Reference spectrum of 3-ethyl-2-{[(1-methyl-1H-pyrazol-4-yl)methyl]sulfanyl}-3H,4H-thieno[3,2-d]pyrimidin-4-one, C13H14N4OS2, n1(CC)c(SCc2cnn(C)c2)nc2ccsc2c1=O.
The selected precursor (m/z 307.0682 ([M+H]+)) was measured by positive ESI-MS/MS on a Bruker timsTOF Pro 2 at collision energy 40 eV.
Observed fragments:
ion 83.061: 24 [C4H7N2+]
ion 86.007: 85
ion 95.061: 1000 [C5H7N2+]
ion 127.033: 124 [C5H7N2S+]
ion 153.012: 24 [C6H5N2OS+]
ion 167.958: 30 [C6H2NOS2+]
